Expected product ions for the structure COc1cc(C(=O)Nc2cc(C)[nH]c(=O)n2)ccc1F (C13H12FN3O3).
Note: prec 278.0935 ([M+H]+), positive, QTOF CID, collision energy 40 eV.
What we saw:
strong (>30%): 153.036 125.040
medium (5-30%): 110.017 97.045 95.029 77.039
weak (<5%): 75.023 74.015
